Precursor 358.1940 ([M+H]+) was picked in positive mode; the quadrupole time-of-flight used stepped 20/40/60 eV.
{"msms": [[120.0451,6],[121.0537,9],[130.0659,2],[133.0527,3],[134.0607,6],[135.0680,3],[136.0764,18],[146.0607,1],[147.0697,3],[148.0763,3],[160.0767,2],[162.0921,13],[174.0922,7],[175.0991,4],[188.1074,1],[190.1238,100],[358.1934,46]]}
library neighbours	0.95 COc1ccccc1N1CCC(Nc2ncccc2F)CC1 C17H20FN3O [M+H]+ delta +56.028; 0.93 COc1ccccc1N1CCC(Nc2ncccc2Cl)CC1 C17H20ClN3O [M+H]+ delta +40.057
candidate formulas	C10H25F2N9OS (-1.0 ppm), C20H24FN3O2 (+4.1 ppm), C16H30ClF2NO3 (-4.2 ppm), C17H28ClF4N (+5.8 ppm), C16H33Cl2NO3 (+8.3 ppm); 46 CHNOPSFCl formulas within 10 ppm
formula	C20H24FN3O2
groups	amide; methoxy; secondary amine; aniline nitrogen; benzene ring; piperidine; aryl fluoride
smiles	COc1ccccc1N1CCC(NC(C(N)=O)c2ccc(F)cc2)CC1
